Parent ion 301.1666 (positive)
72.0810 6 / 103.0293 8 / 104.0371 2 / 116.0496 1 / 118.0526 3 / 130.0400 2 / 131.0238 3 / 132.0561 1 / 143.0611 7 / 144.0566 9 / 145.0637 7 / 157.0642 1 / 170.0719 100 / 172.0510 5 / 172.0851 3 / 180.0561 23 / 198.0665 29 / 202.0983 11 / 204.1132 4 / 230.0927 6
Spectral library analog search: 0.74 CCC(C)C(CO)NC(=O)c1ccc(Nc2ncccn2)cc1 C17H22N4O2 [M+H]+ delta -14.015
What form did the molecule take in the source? [M+H]+
Predicted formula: C16H20N4O2
Elucidated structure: COC1CC(C(=O)N2CCCC2)N(c2ccc(C#N)nc2)C1
Instrument: Bruker timsTOF Pro 2
CE: 40 eV
Collision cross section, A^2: 174.1
